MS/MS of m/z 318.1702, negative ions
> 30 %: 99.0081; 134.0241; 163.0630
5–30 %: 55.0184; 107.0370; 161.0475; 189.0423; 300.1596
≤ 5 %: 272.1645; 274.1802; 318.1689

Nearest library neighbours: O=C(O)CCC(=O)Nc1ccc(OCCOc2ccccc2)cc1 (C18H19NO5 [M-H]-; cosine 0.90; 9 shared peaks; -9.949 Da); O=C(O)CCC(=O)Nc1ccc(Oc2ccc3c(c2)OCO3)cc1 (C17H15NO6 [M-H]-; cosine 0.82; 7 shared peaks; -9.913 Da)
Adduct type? [M-H]-
Which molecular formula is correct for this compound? C18H25NO4
Give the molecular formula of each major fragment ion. 300.1596 C18H22NO3-, 163.0630 C9H9NO2-, 134.0241 C7H4NO2-, 107.0370 C6H5NO-, 99.0081 C4H3O3-
Rings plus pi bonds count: 7
Report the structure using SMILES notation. O=C(O)CCC(=O)Nc1ccc(OCCC2CCCCC2)cc1
MS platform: Orbitrap ID-X
Which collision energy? NCE 45
